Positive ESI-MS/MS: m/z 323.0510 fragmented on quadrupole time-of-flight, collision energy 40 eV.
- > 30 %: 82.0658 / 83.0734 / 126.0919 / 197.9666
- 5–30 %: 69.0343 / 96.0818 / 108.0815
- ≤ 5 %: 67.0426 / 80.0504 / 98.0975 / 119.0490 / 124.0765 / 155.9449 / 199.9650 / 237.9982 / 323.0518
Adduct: [M+H]+
Neutral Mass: 322.0429
Precursor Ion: C13H16BrN4O+
Fragments: 237.9982 C9H9BrN3+, 197.9666 C6H5BrN3+, 98.0975 C6H12N+, 96.0818 C6H10N+, 83.0734 C5H9N+, 82.0658 C5H8N+, 67.0426 C4H5N+
Formula: C13H15BrN4O
Rdbe: 8
Groups: tertiary amine; pyridine; pyrrolidine; aryl bromide
Smiles: CN1CCC(Cc2nc(-c3cncc(Br)c3)no2)C1
